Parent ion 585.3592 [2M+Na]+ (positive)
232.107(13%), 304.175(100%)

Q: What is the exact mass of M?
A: 281.1852
Q: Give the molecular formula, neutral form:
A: C13H23N5O2
Q: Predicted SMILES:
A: CNC(=O)C1(COC)CCCN1Cc1cnnn1CC
Q: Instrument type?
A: Bruker timsTOF Pro 2
Q: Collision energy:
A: stepped 20/40/60 eV
Q: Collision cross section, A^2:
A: 233.4
